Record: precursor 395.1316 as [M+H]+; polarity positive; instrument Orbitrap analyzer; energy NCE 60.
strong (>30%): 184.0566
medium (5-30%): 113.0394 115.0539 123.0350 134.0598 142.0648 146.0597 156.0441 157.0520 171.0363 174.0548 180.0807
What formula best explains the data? C21H16F2N4O2
Q: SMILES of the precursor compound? Cc1c(C(=O)Nc2cccc3ccccc23)nnn1-c1ccc(OC(F)F)cc1
